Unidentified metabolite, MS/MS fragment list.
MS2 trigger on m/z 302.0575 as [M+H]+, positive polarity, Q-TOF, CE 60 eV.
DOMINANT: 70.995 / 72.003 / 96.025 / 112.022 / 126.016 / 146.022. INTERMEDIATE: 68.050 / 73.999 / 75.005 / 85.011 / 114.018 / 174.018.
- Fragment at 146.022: C6H3F3N+
- If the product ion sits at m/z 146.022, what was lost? C6H8N2OS
- Composition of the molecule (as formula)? C12H10F3N3OS
- Double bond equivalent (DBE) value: 8
- Predicted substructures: amide; pyridine; thiazole; trifluoromethyl
- Substance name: N-[(4-methyl-1,3-thiazol-2-yl)methyl]-6-(trifluoromethyl)pyridine-3-carboxamide
- What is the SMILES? Cc1csc(CNC(=O)c2ccc(C(F)(F)F)nc2)n1
